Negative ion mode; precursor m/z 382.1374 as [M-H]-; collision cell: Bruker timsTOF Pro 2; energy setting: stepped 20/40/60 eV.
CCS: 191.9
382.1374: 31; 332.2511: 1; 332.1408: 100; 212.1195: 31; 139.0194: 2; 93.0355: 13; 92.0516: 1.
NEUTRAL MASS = 383.1445
CANDIDATE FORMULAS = C21H19F2N3O2 (+0.4 ppm), C11H20F3N9OS (-4.4 ppm), C19H27ClNO3P (+7.7 ppm), C20H21N3O5 (-9.0 ppm); 100 CHNOPSFCl formulas within 10 ppm
FORMULA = C21H19F2N3O2
PRECURSOR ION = C21H18F2N3O2-
RDBE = 13
GROUPS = amide; benzene ring; pyrazole
NAME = N-(3-cyclopropyl-4-methyl-1-phenyl-1H-pyrazol-5-yl)-2-(difluoromethoxy)benzamide
SMILES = Cc1c(C2CC2)nn(-c2ccccc2)c1NC(=O)c1ccccc1OC(F)F
